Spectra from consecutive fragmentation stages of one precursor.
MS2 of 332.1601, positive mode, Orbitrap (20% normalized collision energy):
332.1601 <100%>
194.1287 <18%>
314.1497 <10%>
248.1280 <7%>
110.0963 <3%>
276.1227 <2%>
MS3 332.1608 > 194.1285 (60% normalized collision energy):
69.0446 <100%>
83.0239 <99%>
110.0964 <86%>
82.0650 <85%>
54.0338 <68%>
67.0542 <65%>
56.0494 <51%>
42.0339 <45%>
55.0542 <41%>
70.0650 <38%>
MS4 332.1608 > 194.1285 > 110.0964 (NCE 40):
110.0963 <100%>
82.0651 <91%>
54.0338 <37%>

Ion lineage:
C17H22N3O4+ -(C7H6O3)-> C10H16N3O+ -(C3H4N2O)-> C7H12N+
1. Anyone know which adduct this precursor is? [M+H]+
2. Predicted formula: C17H21N3O4
3. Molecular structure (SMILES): Cc1noc(C2CCCN(CCOc3cccc(C(=O)O)c3)C2)n1
